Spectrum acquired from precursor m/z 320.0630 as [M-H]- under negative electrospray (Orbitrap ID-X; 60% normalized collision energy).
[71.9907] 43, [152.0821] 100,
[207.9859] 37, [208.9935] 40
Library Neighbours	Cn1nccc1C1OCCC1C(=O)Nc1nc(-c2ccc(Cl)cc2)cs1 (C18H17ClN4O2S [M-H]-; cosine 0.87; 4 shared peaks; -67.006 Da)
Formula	C15H16ClN3OS
Smiles	O=C(CN1CCCC1)Nc1nc(-c2ccc(Cl)cc2)cs1
